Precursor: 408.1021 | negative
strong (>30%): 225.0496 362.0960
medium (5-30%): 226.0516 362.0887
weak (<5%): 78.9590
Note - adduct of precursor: [M+HCOO]-
What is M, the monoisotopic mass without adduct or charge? 363.1041
Based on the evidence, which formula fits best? C20H17N3O2S
Neutral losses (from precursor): CH2O2 (formic acid from the adduct) to 362.0960
Translate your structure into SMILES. O=C(NCCc1ccco1)c1cn(-c2ccccc2)nc1-c1cccs1
MS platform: Bruker timsTOF Pro 2
Which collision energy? 20/40/60 eV combined
CCS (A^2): 201.5
